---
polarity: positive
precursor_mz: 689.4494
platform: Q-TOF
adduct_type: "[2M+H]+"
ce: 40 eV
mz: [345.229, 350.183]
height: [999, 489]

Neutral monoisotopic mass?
344.2212
Formula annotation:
C19H28N4O2
